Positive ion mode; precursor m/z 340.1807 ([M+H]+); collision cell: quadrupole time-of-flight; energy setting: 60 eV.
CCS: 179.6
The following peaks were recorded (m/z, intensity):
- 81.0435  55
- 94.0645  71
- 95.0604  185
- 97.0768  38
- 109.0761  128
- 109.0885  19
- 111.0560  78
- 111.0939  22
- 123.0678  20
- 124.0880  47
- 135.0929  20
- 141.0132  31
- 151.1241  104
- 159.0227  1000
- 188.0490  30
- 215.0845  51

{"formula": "C15H25N5O2S", "smiles": "CC(C)Cn1nc(C)c(S(=O)(=O)N(C)CCn2cccn2)c1C", "name": "N,3,5-trimethyl-1-(2-methylpropyl)-N-[2-(1H-pyrazol-1-yl)ethyl]-1H-pyrazole-4-sulfonamide"}
